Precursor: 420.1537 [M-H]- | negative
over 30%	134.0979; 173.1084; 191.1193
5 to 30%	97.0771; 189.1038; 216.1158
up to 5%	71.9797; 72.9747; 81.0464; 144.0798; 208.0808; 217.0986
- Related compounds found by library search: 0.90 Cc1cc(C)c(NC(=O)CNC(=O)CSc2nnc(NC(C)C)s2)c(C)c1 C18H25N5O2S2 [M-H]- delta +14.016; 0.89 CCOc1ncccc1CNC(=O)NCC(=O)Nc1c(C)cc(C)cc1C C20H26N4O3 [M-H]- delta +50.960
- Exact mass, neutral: 421.1606
- Which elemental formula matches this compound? C19H27N5O2S2
- Composition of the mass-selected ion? C19H26N5O2S2-
- Label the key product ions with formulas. 191.1193 C11H15N2O-, 173.1084 C11H13N2-, 134.0979 C9H12N-
- To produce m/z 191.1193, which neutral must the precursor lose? C8H11N3OS2
- What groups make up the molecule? amide, thioether, benzene ring
- Structural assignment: Cc1cc(C)c(NC(=O)CNC(=O)CSc2nnc(NC(C)(C)C)s2)c(C)c1
- Which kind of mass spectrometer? Bruker timsTOF Pro 2
- Collision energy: 60 eV
- Collision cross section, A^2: 198.6
